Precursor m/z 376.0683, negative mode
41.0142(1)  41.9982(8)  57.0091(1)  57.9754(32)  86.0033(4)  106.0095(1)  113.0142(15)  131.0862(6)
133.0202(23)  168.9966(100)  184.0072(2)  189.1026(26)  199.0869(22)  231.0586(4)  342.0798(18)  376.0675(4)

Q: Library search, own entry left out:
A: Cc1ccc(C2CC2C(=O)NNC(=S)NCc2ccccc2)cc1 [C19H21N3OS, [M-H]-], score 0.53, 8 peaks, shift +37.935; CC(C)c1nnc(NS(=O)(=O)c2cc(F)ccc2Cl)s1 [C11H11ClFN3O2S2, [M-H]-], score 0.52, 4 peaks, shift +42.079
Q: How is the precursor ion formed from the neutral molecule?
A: [M-H]-
Q: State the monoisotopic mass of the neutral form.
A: 377.0765
Q: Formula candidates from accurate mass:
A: C10H21ClFN5O3S2 (-0.7 ppm), C13H11F4N5O4 (+2.3 ppm), C18H17ClFN3OS (-2.4 ppm); 71 CHNOPSFCl formulas within 5 ppm
Q: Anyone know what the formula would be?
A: C18H17ClFN3OS
Q: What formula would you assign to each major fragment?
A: 189.1026 C11H13N2O-; 131.0862 C10H11-; 86.0033 C6N-; 57.9754 CNS-; 41.9982 CNO-
Q: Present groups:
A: amide, aniline nitrogen, benzene ring, aryl fluoride, aryl chloride
Q: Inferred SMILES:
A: Cc1ccc(C2CC2C(=O)NNC(=S)Nc2ccc(F)c(Cl)c2)cc1
Q: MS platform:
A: Orbitrap ID-X, MSn scans merged into one pseudo-MS2
Q: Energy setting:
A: merged NCE 15/20/30/40/60
